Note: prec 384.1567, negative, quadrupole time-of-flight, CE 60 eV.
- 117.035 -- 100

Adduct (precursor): [M+HCOO]-
exact_mass_neutral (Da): 339.1583
Which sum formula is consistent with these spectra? C19H21N3O3
What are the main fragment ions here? 117.035 C8H5O-
Give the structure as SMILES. Cn1nccc1C1OCCCC1CNC(=O)c1coc2ccccc12
